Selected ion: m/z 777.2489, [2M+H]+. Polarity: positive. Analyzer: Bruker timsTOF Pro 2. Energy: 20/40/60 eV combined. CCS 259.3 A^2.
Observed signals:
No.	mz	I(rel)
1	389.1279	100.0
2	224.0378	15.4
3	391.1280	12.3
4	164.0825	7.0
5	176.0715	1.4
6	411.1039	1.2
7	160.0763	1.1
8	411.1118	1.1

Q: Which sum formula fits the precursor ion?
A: C36H41N8O8S2+
Q: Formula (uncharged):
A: C18H20N4O4S
Q: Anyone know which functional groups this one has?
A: lactam; sulfonamide; benzene ring; pyrimidine
Q: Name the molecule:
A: 1-[4-({3-methyl-4-oxo-3H,4H,5H,6H,7H,8H-pyrido[3,4-d]pyrimidin-7-yl}sulfonyl)phenyl]pyrrolidin-2-one
Q: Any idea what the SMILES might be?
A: Cn1cnc2c(c1=O)CCN(S(=O)(=O)c1ccc(N3CCCC3=O)cc1)C2
